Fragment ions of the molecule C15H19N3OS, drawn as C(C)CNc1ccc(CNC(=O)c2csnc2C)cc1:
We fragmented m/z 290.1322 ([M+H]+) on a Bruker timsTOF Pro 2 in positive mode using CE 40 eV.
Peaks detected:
mz,intensity
77.0391,31
94.0658,41
100.0222,46
106.0658,999
119.0735,60
121.0770,140
126.0015,358
143.0279,188
148.1130,488
163.1232,33
187.0869,30
214.0984,148
CCS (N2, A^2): 181.8
